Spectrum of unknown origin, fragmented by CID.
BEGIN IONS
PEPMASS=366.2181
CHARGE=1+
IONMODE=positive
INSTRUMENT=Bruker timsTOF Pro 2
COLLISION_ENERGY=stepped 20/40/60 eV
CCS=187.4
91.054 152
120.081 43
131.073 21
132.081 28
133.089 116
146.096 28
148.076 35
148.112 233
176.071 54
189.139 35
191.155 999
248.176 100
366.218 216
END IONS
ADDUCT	[M+H]+
FORMULA	C22H27N3O2
SMILES	Cc1cccc(N2CCN(C(=O)CNC(=O)Cc3ccccc3)CC2)c1C
